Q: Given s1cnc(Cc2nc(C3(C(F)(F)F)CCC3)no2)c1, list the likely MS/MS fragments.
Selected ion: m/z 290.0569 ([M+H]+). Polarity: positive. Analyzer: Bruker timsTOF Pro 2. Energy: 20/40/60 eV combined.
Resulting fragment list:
- DOMINANT, 30-100%: 98.006 290.058
- INTERMEDIATE, 5-30%: 70.995 126.001 165.064
- MINOR, 0-5%: 100.002
CCS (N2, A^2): 158.7
